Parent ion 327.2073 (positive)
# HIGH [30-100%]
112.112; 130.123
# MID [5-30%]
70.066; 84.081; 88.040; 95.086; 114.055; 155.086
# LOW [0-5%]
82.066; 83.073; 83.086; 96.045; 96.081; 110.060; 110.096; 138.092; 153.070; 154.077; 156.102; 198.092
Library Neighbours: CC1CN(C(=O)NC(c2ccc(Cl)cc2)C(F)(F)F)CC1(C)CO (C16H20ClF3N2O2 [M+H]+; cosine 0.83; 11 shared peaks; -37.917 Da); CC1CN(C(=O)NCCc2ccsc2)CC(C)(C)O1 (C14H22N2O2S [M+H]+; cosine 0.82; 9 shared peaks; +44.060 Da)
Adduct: [M+H]+
Neutral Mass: 326.1994
Candidate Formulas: C20H26N2O2 (+1.8 ppm), C18H31O3P (-3.2 ppm), C13H23FN8O (+6.6 ppm); 26 CHNOPSFCl formulas within 10 ppm
Formula: C20H26N2O2
Fragments: 156.102 C8H14NO2+; 155.086 C12H11+; 130.123 C7H16NO+; 114.055 C5H8NO2+; 112.112 C7H14N+; 95.086 C7H11+; 84.081 C5H10N+; 70.066 C4H8N+
Diagnostic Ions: 84.081 = tetrahydropyridinium (piperidine type)
Smiles: CC(O)C1CCCN(C(=O)NCCc2ccc3ccccc3c2)C1
Name: 3-(1-hydroxyethyl)-N-[2-(naphthalen-2-yl)ethyl]piperidine-1-carboxamide
Instrument: Bruker timsTOF Pro 2
Collision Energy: 40 eV
Ccs: 168.9
